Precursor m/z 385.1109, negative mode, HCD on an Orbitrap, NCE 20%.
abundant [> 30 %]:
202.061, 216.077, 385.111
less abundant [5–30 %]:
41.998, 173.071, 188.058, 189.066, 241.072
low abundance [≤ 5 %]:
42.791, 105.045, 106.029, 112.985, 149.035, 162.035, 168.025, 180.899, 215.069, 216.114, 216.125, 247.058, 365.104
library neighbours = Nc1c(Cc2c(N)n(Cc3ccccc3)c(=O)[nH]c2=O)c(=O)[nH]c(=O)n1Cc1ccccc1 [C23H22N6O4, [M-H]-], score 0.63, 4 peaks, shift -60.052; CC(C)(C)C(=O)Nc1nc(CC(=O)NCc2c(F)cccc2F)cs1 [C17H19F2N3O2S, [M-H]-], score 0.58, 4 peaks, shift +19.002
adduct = [M-H]-
formula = C19H16F2N4O3
fragments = 216.077 C11H10N3O2-, 202.061 C10H8N3O2-, 188.058 C10H8N2O2-
diagnostic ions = 41.998 = cyanate
smiles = O=C(Cn1cc(-c2nc(C3CC3)no2)ccc1=O)NCc1ccc(F)cc1F
